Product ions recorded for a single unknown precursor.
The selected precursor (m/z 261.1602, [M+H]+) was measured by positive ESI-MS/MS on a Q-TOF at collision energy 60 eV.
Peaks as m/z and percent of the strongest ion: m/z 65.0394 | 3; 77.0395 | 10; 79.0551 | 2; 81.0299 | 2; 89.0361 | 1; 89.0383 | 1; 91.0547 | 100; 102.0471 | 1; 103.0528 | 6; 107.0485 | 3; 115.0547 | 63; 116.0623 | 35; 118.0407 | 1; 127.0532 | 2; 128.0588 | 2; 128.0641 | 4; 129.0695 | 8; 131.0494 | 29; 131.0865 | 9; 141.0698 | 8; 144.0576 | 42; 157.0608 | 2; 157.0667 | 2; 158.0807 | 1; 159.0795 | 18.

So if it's [M+H]+, the molecule itself is 261.1602 - 1.0073 = 260.1529 Da.
For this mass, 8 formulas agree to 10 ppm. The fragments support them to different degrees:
C8H20N8S -0.9 ppm, 34%
C15H20N2O2 +1.7 ppm, 96%
C10H21ClN6 +5.0 ppm, 22%
C8H17FN8O +7.6 ppm, 97%
Tied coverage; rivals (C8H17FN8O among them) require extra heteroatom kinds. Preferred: C15H20N2O2, +1.7 ppm, RDBE 7.
Which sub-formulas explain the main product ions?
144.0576 C10H8O+, loss of C5H13N2O
131.0494 C9H7O+, loss of C6H14N2O
116.0623 C9H8+, loss of C6H13N2O2
115.0547 C9H7+, loss of C6H14N2O2
91.0547 C7H7+, loss of C8H14N2O2
Identified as c1ccc2c(C)c(C(C)NC(=O)CN(C)C)oc2c1 (molecular formula C15H20N2O2).
